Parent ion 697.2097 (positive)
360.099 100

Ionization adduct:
[2M+Na]+
What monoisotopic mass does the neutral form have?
337.1096
Top-ranked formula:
C15H19N3O4S
Which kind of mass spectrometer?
Bruker timsTOF Pro 2
CE:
20 eV
CCS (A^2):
254.3
